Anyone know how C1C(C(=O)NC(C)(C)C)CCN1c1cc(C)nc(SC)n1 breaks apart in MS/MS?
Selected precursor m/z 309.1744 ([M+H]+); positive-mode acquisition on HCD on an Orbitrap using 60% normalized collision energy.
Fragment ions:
strong, >30%: 236.0853 [C11H14N3OS+]. medium, 5-30%: 57.0695 [C4H9+] 97.0756 [C5H9N2+] 109.0392 [C5H5N2O+] 160.0866 [C9H10N3+] 208.0903 [C10H14N3S+] 218.0746 [C11H12N3S+] 253.1118 [C11H17N4OS+].
